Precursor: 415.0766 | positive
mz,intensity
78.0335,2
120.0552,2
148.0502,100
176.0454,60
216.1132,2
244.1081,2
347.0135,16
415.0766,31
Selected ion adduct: [M+H]+
Composition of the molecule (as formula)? C19H19BrN4O2
What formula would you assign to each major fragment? 347.0135 C14H12BrN4O2+; 176.0454 C8H6N3O2+; 148.0502 C7H6N3O+
Annotated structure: O=C(Cn1c(=O)n(C2CCCC2)c2ncccc21)Nc1ccc(Br)cc1
Identify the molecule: N-(4-BROMOPHENYL)-2-{3-CYCLOPENTYL-2-OXO-1H,2H,3H-IMIDAZO[4,5-B]PYRIDIN-1-YL}ACETAMIDE
Instrument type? Orbitrap ID-X
CE: stepped or merged NCE 20/30/60
